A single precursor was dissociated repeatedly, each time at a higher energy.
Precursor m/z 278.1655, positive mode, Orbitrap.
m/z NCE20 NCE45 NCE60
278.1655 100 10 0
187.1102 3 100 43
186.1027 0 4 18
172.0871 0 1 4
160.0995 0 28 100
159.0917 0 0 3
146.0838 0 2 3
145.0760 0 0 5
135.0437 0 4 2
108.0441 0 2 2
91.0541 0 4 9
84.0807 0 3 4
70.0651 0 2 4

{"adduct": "[M+H]+", "fragments": "187.1102 C11H13N3+; 186.1027 C11H12N3+", "formula": "C18H19N3", "smiles": "c1cccc(CNc2cccc(-c3nc(C)c(C)[nH]3)c2)c1"}
